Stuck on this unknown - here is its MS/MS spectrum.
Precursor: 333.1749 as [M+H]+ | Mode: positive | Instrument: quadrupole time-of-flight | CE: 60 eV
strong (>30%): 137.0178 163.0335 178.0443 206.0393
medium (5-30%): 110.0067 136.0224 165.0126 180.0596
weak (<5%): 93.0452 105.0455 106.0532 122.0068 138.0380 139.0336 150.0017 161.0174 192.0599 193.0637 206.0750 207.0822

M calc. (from [M+H]+): 333.1749 - 1.0073 = 332.1676 Da
How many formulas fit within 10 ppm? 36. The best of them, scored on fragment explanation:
C17H24N4OS +1.6 ppm, 98%
C14H25FN4O2S -1.8 ppm, 51%
C16H26ClFN2O2 +2.8 ppm, 86%
C15H26FN2O3P +3.4 ppm, 52%
C10H21FN10S +6.3 ppm, 79%
We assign C17H24N4OS, which fits the MS/MS peaks best (+1.6 ppm; RDBE = 8).
Consistent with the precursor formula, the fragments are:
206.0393 C9H8N3OS+, loss of C8H17N
180.0596 C8H10N3S+, loss of C9H15NO
178.0443 C8H8N3S+, loss of C9H17NO
163.0335 C8H7N2S+, loss of C9H18N2O
161.0174 C8H5N2S+, loss of C9H20N2O
Give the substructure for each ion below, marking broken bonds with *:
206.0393 *C(=O)c1sc2nc(C)nc(N)c2c1C
180.0596 *c1sc2nc(C)nc(N)c2c1C
178.0443 *c1sc2nc(C)nc(N)c2c1C
163.0335 *c1sc2nc(C)nc(*)c2c1C
Structure: C1C(C)CCCC(C)N1C(=O)c1sc2nc(C)nc(N)c2c1C (C17H24N4OS).
Caveat: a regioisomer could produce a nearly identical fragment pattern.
